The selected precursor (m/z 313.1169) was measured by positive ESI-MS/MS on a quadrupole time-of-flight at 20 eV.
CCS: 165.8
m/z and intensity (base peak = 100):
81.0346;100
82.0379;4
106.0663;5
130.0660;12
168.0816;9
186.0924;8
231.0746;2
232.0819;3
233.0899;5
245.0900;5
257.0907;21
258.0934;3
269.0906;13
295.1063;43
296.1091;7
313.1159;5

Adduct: [M+H]+
Precursor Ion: C15H16F3N2O2+
Fragments: 295.1063 C15H14F3N2O+; 245.0900 C11H12F3N2O+; 233.0899 C10H12F3N2O+
Neutral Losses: H2O (water) to 295.1063
Formula: C15H15F3N2O2
Smiles: O=C(CN(Cc1ccco1)c1ccccc1)NCC(F)(F)F
